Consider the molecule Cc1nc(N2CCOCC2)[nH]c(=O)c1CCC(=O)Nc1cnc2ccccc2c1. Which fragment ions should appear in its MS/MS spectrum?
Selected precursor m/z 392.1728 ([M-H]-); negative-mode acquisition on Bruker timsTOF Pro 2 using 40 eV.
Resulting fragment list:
143.062	999	C9H7N2-
248.104	229	C12H14N3O3-
206.094	60	C10H12N3O2-
233.080	54
230.094	42	C12H12N3O2-
179.047	29
116.050	24
CCS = 203.2
